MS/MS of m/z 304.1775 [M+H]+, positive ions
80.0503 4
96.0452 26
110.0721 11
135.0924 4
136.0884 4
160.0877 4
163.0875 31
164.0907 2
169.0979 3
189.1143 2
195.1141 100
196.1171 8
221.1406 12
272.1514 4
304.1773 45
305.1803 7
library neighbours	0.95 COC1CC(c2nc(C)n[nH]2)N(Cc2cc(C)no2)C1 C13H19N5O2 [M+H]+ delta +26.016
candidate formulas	C15H21N5O2 (+2.3 ppm), C14H26ClN3O2 (-3.7 ppm), C15H29NOS2 (+3.8 ppm), C10H21F4N5O (+6.6 ppm), C12H25N5O2S (-8.8 ppm); 14 CHNOPSFCl formulas within 10 ppm
formula	C15H21N5O2
groups	methoxy, tertiary amine, pyrrolidine
smiles	COC1CC(c2nc(C3CC3)n[nH]2)N(Cc2cc(C)no2)C1
instrument	Bruker timsTOF Pro 2
collision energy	20/40/60 eV combined
ccs	173.0
